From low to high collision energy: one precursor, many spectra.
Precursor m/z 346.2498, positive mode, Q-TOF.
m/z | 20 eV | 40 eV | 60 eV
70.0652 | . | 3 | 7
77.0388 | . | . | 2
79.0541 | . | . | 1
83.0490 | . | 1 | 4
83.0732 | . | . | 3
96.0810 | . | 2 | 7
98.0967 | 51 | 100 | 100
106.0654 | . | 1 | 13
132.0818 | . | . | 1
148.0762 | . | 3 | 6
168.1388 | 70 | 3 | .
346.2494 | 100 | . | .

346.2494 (C20H32N3O2+) dominates at low energy and 98.0967 (C6H12N+) at high energy.
Q: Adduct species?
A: [M+H]+
Q: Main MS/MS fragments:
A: 168.1388 C10H18NO+, 106.0654 C7H8N+, 98.0967 C6H12N+
Q: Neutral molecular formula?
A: C20H31N3O2
Q: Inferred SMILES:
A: CC(=O)Nc1cccc(CN(C)C2CCN(CC3CCOC3)CC2)c1
